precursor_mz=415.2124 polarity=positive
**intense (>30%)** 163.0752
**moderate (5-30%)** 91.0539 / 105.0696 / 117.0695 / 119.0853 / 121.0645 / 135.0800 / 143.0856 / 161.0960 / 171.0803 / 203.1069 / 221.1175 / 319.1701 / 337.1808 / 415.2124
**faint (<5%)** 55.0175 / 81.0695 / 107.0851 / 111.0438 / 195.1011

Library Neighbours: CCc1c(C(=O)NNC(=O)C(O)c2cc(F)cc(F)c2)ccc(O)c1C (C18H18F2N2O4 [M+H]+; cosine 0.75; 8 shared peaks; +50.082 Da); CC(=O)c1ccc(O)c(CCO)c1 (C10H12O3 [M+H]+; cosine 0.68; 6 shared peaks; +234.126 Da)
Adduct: [M+H]+
Formula: C24H30O6
Fragments: 337.1808 C22H25O3+; 319.1701 C22H23O2+; 221.1175 C13H17O3+; 163.0752 C10H11O2+; 143.0856 C11H11+; 121.0645 C8H9O+; 119.0853 C9H11+; 105.0696 C8H9+
Groups: ester; lactone; ketone; methoxy; epoxide; steroid-type tetracycle
Smiles: COC(=O)C1CC2=CC(=O)CCC2(C)C23OC2CC2(C)C(CCC24CCC(=O)O4)C13
Name: Eplerenone
Instrument: Orbitrap ID-X
Collision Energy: merged NCE 20/30/60
